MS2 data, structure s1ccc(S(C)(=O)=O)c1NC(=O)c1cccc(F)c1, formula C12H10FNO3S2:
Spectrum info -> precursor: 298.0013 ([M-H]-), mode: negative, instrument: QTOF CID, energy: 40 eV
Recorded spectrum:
78.985;32, 95.029;32, 95.991;207, 111.986;28, 137.041;108, 152.028;30, 159.953;46, 174.977;116, 186.036;103, 218.009;1000, 298.000;31
